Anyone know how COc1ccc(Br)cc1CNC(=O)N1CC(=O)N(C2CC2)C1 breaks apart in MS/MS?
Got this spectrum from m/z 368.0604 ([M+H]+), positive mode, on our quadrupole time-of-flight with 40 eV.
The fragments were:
> 30 %: [168.9651 [C7H6Br+], 198.9762 [C8H8BrO+]]
5–30 %: [170.9807 [C7H8Br+], 92.0622 [C7H8+], 120.0573 [C6H6N3+], 70.0663 [C4H8N+], 90.0470 [C7H6+]]
≤ 5 %: [89.0386 [C7H5+], 91.0549 [C7H7+], 196.9731 [C7H6BrN2+], 186.9765 [C7H8BrO+]]
CCS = 183.7
